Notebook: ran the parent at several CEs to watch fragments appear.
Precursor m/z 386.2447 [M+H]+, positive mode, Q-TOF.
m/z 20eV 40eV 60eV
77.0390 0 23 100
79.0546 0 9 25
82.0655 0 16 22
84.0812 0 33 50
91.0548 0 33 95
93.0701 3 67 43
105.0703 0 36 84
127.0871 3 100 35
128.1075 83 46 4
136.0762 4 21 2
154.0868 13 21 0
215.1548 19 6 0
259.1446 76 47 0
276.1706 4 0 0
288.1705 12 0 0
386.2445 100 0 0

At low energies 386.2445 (C22H32N3O3+) dominates the spectrum; 77.0390 (C6H5+) does so at high energies.
Which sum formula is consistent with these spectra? C22H31N3O3. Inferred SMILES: O=C(CCc1ccccc1)N1CCC(NC(=O)N2CCC3(CCO3)CC2)CC1.
